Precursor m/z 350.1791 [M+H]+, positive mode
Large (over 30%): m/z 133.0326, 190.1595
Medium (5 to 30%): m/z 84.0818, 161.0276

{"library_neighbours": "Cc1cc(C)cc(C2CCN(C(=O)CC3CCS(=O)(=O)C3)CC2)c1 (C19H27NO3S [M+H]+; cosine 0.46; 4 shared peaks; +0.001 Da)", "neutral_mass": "349.1712", "formula": "C19H27NO3S", "fragments": "190.1595 C13H20N+, 161.0276 C6H9O3S+, 133.0326 C5H9O2S+, 84.0818 C5H10N+", "smiles": "Cc1cc(C)cc(C2CCN(C(=O)C3CCS(=O)(=O)CC3)CC2)c1", "instrument": "Bruker timsTOF Pro 2", "collision_energy": "40 eV", "ccs": "191.6"}
